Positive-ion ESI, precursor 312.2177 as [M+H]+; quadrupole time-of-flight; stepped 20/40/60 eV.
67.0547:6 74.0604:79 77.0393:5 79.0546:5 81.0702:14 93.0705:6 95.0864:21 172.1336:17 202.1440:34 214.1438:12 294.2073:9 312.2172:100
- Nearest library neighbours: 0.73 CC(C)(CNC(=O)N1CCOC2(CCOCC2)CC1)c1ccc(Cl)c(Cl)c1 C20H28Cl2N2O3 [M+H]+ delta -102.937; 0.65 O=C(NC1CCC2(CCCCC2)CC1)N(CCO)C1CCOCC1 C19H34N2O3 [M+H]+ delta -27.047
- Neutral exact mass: 311.2097
- Which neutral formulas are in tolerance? C14H30FNO5 (-1.2 ppm), C18H25N5 (-1.8 ppm), C17H29NO4 (+2.5 ppm), C11H30N5O3P (+5.8 ppm); 12 CHNOPSFCl formulas within 10 ppm
- Which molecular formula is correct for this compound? C17H29NO4
- Key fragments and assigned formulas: 202.1440 C10H20NO3+, 95.0864 C7H11+, 74.0604 C3H8NO+
- Double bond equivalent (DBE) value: 4
- Which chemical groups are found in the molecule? amide; alcohol
- Structure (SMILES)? O=C(C(O)C1CCCCC1)N1CCOC2(CCOCC2)CC1
